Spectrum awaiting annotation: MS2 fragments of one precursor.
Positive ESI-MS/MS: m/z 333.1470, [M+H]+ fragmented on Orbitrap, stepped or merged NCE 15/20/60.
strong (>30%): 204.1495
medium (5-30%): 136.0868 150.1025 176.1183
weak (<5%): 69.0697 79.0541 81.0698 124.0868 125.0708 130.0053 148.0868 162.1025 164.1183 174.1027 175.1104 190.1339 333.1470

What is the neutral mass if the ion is [M+H]+? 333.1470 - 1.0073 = 332.1397 Da.
Of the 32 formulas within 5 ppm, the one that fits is C17H21ClN4O (-2.0 ppm, RDBE 9).
What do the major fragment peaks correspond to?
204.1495 C12H18N3+, loss of C5H4ClNO
176.1183 C10H14N3+, loss of C7H8ClNO
162.1025 C9H12N3+, loss of C8H10ClNO
150.1025 C8H12N3+, loss of C9H10ClNO
136.0868 C7H10N3+, loss of C10H12ClNO
Matched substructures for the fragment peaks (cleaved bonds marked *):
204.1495 *CC1CCN(c2ncc(CC)cn2)CC1
Formula C17H21ClN4O - structure CCc1cnc(N2CCC(COc3ccncc3Cl)CC2)nc1.
